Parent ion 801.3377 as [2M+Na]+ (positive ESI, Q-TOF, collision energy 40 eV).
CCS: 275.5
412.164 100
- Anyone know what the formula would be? C23H23N3O3
- Give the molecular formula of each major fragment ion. 412.164 C23H23N3NaO3+
